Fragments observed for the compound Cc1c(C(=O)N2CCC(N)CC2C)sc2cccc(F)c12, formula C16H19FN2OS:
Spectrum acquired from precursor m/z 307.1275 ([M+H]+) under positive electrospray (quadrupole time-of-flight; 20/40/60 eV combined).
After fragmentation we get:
121.046|2; 145.012|9; 165.018|30; 193.013|100; 290.101|5; 307.128|11
